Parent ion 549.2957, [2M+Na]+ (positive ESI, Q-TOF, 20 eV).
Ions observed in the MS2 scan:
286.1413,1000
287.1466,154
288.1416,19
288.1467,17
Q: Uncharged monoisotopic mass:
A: 263.1521
Q: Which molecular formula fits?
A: C15H21NO3
Q: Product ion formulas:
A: 286.1413 C15H21NNaO3+
